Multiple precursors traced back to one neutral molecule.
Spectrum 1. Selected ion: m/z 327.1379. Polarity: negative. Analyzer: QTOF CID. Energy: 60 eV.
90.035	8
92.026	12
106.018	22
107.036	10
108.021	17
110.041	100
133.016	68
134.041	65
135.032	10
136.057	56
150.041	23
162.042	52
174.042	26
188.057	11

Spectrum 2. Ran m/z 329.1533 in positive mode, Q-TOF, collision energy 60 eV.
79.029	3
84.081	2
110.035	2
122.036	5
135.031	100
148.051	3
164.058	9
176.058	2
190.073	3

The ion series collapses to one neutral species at 328.1452 from 327.1379 as [M-H]-; 328.1460 from 329.1533 as [M+H]+.
FORMULA: C16H17FN6O
FRAGMENTS: from the [M+H]+ precursor, 164.058 C6H6N5O+, 135.031 C5H3N4O+
SMILES: O=c1nc(N2CCC(Nc3ccc(F)cc3)CC2)[nH]c2[nH]ncc12
